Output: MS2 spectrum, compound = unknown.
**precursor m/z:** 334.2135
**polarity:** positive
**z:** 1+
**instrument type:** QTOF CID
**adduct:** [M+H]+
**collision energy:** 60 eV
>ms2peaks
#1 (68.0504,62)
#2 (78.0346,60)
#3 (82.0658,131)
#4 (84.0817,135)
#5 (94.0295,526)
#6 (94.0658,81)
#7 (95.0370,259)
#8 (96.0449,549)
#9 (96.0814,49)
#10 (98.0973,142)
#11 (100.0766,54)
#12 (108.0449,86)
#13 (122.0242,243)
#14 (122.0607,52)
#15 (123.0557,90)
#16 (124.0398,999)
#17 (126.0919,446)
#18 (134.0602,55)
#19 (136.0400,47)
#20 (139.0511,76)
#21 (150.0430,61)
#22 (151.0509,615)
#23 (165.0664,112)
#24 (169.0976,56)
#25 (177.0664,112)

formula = C18H27N3O3
smiles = CC(C)Oc1cncc(C(=O)N2CCC(N3CCOCC3)C2C)c1
